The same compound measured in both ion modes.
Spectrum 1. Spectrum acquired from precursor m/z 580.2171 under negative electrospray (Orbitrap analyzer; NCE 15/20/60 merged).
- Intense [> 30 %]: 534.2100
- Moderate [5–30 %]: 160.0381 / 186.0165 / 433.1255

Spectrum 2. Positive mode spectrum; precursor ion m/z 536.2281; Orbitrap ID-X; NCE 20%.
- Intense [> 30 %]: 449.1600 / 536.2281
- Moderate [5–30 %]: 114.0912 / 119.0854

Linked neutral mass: 535.2189 from 580.2171 as [M+HCOO]-; 535.2208 from 536.2281 as [M+H]+
FORMULA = C29H28F3N5O2
FRAGMENTS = from the [M+H]+ precursor, 449.1600 C25H20F3N4O+; 114.0912 C6H12NO+
SMILES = Cc1ccc(C(=O)Nc2cccc(C(F)(F)F)c2)cc1-c1ccc2nc(NCCN3CCOCC3)ncc2c1
NAME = AMG-47a
